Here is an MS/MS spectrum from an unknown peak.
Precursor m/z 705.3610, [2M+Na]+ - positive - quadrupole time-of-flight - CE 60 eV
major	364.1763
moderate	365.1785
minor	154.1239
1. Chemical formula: C18H23N5O2
2. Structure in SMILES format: CN(C)C(=O)C1CCCC(NC(=O)c2ncn(-c3ccccc3)n2)C1
